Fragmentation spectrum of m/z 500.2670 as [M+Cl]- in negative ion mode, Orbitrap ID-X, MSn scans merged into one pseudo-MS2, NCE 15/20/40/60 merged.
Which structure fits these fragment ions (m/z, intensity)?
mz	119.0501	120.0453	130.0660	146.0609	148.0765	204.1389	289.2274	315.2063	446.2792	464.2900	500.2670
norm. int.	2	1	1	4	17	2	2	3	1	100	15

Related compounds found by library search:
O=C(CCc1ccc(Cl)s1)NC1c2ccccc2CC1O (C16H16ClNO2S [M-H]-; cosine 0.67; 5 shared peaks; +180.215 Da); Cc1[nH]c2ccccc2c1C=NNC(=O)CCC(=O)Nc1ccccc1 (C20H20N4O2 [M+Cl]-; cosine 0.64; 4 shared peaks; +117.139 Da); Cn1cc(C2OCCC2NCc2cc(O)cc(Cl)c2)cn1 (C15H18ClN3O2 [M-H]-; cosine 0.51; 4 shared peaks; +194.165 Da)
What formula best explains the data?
C28H39N3O3
Which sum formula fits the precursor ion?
C28H39ClN3O3-
Major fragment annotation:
464.2900 C28H38N3O3-, 148.0765 C9H10NO-, 146.0609 C9H8NO-
Name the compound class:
Organoheterocyclic compounds > Piperidines > Phenylpiperidines
In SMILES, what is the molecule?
C1C(C)C(C)(c2cccc(O)c2)CCN1CC(NC(=O)C1Cc2ccc(O)cc2CN1)C(C)C
What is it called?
JDTic
